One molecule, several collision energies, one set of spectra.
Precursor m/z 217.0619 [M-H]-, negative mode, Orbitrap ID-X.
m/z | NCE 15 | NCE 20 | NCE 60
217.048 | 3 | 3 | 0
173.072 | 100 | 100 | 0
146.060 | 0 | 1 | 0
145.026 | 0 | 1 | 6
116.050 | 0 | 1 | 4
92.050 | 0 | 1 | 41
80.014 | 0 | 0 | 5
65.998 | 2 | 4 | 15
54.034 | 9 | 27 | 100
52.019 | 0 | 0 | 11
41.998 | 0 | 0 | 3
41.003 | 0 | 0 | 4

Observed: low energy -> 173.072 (C10H9N2O-) base peak; high energy -> 54.034 (C3H4N-) base peak.
FRAGMENTS: 173.072 C10H9N2O-, 92.050 C6H6N-, 65.998 C3NO-, 54.034 C3H4N-, 52.019 C3H2N-
FORMULA: C11H10N2O3
SMILES: O=C(O)CC1=NN(c2ccccc2)C(=O)C1
